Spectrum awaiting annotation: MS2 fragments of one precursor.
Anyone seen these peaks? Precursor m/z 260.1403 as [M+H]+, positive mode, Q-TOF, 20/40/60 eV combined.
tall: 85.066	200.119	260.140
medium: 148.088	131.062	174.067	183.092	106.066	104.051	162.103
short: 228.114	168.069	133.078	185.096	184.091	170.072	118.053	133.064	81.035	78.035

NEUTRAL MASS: 259.1321
PRECURSOR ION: C14H18N3O2+
FRAGMENTS: 200.119 C12H14N3+; 174.067 C9H8N3O+; 148.088 C8H10N3+; 106.066 C7H8N+; 85.066 C5H9O+
FORMULA: C14H17N3O2
RDBE: 8
GROUPS: methoxy; pyridine
SMILES: CCc1cccnc1-c1noc(C(OC)C2CC2)n1
